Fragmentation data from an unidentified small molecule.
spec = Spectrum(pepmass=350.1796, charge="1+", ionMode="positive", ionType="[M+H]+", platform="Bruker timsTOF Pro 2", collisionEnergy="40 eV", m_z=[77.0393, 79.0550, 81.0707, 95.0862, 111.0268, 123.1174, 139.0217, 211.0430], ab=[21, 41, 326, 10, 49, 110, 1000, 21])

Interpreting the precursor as [M+H]+ gives M = 350.1796 - 1.0073, i.e. 349.1723 Da.
Formula: C19H27NO3S, +3.3 ppm, RDBE 7 (one of 35 candidates at 10 ppm).
Observed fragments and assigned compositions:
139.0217 C7H7OS+, loss of C12H21NO2
123.1174 C9H15+, loss of C10H13NO3S
111.0268 C6H7S+, loss of C13H21NO3
81.0707 C6H9+, loss of C13H19NO3S
79.0550 C6H7+, loss of C13H21NO3S
Annotated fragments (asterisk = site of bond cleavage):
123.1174 *C(C)C1CC2CCC1C2
81.0707 *CC1CCC(*)C1
Formula C19H27NO3S - structure Cc1ccc(S(=O)(=O)CCC(=O)NC(C)C2CC3CCC2C3)cc1.
